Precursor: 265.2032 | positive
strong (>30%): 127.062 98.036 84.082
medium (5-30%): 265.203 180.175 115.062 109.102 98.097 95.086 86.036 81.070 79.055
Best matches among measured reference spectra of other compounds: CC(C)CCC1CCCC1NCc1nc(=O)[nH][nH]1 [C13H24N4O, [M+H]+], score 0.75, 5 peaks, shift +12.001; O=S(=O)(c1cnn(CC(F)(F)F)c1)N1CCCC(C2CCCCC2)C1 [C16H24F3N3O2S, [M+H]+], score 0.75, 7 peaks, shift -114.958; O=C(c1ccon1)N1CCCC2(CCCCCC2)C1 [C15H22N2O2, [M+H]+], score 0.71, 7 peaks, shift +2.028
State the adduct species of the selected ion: [M+H]+
Enter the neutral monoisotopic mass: 264.1950
Formula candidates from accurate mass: C12H29N2O2P (-2.8 ppm), C14H24N4O (+3.5 ppm), C13H28O5 (+8.5 ppm), C11H28N4OS (-9.3 ppm); 7 CHNOPSFCl formulas within 10 ppm
So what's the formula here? C14H24N4O
Single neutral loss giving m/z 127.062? C10H18
Structure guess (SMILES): C(CC1CCCC1)C1CCCN1Cc1nc(=O)[nH][nH]1
MS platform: Bruker timsTOF Pro 2
Which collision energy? 40 eV
